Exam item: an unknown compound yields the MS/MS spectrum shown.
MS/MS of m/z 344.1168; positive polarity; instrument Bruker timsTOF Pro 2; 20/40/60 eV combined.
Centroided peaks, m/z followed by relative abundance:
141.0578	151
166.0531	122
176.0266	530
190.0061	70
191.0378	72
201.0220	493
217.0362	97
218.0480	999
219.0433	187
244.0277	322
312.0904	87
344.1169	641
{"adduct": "[M+H]+", "formula": "C18H18ClN3O2", "smiles": "COCC1(Cc2nc(Cc3ccc(Cl)c4cccnc34)no2)CC1"}
